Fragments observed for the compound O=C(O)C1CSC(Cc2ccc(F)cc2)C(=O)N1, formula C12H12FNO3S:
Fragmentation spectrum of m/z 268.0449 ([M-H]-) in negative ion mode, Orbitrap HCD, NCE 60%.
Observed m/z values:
strong (>30%): 41.9981 [CNO-] 121.0452 [C8H6F-] 115.0091 [C4H5NOS-] 72.9748 [C2HOS-]
medium (5-30%): 95.0296 [C6H4F-] 135.0609 [C9H8F-] 163.0556 [C10H8FO-] 71.9670 [C2OS-]
weak (<5%): 148.0323 165.0347 190.0665 [C11H9FNO-] 58.9955 [C2H3S-]
